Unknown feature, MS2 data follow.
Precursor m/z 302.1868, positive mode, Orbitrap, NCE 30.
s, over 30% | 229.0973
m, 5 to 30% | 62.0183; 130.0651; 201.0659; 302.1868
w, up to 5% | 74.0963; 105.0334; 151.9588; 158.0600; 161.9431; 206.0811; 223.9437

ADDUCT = [M+H]+
NEUTRAL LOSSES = C4H11N (diethylamine) to 229.0973
FORMULA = C17H23N3O2
NAME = N-[3-(diethylamino)propyl]-5-phenyl-3-isoxazolecarboxamide
SMILES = CCN(CC)CCCNC(=O)c1cc(-c2ccccc2)on1
